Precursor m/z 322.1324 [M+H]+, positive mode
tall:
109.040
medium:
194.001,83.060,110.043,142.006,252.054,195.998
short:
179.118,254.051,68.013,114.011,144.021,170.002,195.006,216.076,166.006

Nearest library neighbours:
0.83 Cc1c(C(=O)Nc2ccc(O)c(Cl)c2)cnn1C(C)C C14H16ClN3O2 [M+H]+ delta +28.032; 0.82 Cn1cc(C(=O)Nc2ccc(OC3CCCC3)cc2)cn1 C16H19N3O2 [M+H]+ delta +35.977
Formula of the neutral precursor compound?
C16H20ClN3O2
Give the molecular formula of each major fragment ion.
252.054 C11H11ClN3O2+, 142.006 C6H5ClNO+, 109.040 C5H5N2O+, 83.060 C4H7N2+
Which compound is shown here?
N-(2-chloro-6-hydroxyphenyl)-5-methyl-1-(pentan-3-yl)-1H-pyrazole-4-carboxamide
Putative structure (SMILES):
CCC(CC)n1ncc(C(=O)Nc2c(O)cccc2Cl)c1C
Which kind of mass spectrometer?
Bruker timsTOF Pro 2
Collision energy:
40 eV
CCS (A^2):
175.2
